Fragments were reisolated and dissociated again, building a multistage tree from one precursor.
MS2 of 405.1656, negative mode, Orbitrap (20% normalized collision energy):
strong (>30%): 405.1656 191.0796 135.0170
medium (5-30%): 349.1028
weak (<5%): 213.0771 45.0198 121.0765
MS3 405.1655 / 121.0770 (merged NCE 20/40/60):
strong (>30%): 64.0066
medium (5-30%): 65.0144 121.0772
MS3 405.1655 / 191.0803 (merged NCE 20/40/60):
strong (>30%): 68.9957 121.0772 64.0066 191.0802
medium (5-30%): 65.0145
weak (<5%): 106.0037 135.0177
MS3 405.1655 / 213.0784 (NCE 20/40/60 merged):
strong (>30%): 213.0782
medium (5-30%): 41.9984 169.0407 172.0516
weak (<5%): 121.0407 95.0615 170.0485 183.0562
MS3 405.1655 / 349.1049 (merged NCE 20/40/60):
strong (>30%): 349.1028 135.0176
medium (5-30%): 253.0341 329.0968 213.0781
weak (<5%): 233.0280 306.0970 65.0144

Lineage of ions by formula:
C19H20F3N6O-, minus C12H11F3N4O gives C7H9N2-
C19H20F3N6O-, minus C11H10N4O gives C8H10F3N2-
C19H20F3N6O-, minus C8H11F3N2 gives C11H9N4O-
C19H20F3N6O-, minus C4H8 gives C15H12F3N6O-
1. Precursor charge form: [M-H]-
2. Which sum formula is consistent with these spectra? C19H21F3N6O
3. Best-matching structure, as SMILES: Cc1cc(C)n(-c2ccc(NC(=O)c3cnn(C(C)(C)C)c3C(F)(F)F)cn2)n1
